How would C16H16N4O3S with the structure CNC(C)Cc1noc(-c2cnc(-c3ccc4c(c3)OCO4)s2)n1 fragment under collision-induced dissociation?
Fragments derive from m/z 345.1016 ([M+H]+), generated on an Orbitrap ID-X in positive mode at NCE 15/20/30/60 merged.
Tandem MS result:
# intense [over 30%]
58.0650	97.0759	147.0315	204.0115	345.1013
# moderate [5 to 30%]
198.0694	232.0064	288.0439
# faint [up to 5%]
56.0494	148.0217	174.0011	206.0272
